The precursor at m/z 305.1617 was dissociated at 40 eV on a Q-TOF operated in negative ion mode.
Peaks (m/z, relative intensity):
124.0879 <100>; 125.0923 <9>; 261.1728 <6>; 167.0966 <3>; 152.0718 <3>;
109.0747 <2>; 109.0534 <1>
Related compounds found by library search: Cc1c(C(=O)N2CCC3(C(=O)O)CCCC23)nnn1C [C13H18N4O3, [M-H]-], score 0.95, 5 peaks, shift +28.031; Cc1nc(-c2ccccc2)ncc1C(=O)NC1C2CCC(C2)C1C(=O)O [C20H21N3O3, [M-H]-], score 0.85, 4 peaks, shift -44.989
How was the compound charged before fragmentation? [M-H]-
Deduce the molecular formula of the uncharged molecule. C15H22N4O3
Deduced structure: O=C(c1nnn(CC)c1CC)N1CCC2(C(=O)O)CCCC12
Name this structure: rac-(3aR,6aS)-1-(1,5-diethyl-1H-1,2,3-triazole-4-carbonyl)-octahydrocyclopenta[b]pyrrole-3a-carboxylic acid
